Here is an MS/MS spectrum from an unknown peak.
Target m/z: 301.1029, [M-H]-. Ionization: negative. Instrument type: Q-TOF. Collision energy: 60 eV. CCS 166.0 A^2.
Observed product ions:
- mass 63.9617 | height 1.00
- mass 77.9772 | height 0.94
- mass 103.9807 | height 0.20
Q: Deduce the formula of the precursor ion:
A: C13H18FN2O3S-
Q: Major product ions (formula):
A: 77.9772 CH2O2S-; 63.9617 O2S-
Q: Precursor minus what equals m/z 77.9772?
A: C12H16FN2O
Q: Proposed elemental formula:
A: C13H19FN2O3S
Q: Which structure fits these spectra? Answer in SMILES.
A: CN(C)C(=O)C(C)(C)NS(=O)(=O)Cc1ccc(F)cc1
